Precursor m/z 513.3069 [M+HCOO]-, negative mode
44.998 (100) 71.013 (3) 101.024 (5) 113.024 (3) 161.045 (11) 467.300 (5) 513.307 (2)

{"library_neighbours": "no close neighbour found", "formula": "C26H44O7", "fragments": "467.300 C26H43O7-; 161.045 C6H9O5-; 101.024 C4H5O3-; 71.013 C3H3O2-; 44.998 CHO2-", "np_class": "Terpenoids; Diterpenoids; Kaurane and Phyllocladane diterpenoids", "smiles": "CC1(O)CC23CCC4C(C)(C)C(OC5OC(CO)C(O)C(O)C5O)CCC4(C)C2CCC1C3", "reported_from": "Smallanthus macvaughii", "instrument": "Orbitrap ID-X", "collision_energy": "NCE 30"}
